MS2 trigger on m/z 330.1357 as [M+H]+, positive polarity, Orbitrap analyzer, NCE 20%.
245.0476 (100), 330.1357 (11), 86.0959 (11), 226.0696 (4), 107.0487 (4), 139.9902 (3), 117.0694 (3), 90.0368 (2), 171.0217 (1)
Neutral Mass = 329.1295
Candidate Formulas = C12H21F2NO7 (-0.6 ppm), C19H15N5O (+2.3 ppm), C18H20ClN3O (-3.2 ppm), C13H22F3NO3S (+3.6 ppm); 24 CHNOPSFCl formulas within 5 ppm
Formula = C18H20ClN3O
Precursor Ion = C18H21ClN3O+
Neutral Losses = C5H11N (piperidine) to 245.0476
Smiles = O=C(Nc1ccc(CN2CCCCC2)cc1)c1cccnc1Cl
Name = 2-chloro-N-[4-(1-piperidinylmethyl)phenyl]nicotinamide
